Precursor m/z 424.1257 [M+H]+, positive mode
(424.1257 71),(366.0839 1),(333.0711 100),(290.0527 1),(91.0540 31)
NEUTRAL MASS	423.1188
CANDIDATE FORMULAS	C21H21N5OS2 (-0.8 ppm), C17H21ClF3N3O4 (+2.7 ppm), C19H21NO10 (+4.4 ppm); 104 CHNOPSFCl formulas within 5 ppm
FORMULA	C21H21N5OS2
FRAGMENTS	333.0711 C14H15N5OS2+, 91.0540 C7H7+
RDBE	14
SMILES	CC(=O)CSc1nnc(-c2sc3nc(C)cc(C)c3c2N)n1Cc1ccccc1
INSTRUMENT	Orbitrap ID-X
COLLISION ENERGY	NCE 20
